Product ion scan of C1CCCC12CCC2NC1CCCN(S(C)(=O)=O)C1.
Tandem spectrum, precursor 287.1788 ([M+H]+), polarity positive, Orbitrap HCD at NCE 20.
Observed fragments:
weak, 0-5%: [218.118]
medium, 5-30%: [162.058 [C6H12NO2S+]]
strong, 30-100%: [287.179 [C14H27N2O2S+],179.085 [C6H15N2O2S+],109.101 [C8H13+],67.054 [C5H7+]]
